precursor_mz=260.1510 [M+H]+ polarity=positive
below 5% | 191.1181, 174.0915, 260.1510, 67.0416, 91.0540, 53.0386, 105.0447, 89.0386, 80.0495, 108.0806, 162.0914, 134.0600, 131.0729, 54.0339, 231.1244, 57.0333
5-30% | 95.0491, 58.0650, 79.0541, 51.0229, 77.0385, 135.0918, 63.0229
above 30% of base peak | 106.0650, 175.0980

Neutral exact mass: 259.1433
Which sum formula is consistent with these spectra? C13H17N5O
Q: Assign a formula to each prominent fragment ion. 191.1181 C11H15N2O+; 175.0980 C9H11N4+; 135.0918 C8H11N2+; 106.0650 C7H8N+; 79.0541 C6H7+; 77.0385 C6H5+; 58.0650 C3H8N+; 51.0229 C4H3+
What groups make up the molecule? amide, primary amine, benzene ring
What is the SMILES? CC(CN)C(=O)Nc1cccc(Cn2cncn2)c1
What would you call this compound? 3-amino-2-methyl-N-{3-[(1H-1,2,4-triazol-1-yl)methyl]phenyl}propanamide
Instrument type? Orbitrap ID-X, MSn scans merged into one pseudo-MS2
Which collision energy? NCE 20/30/40/60 merged
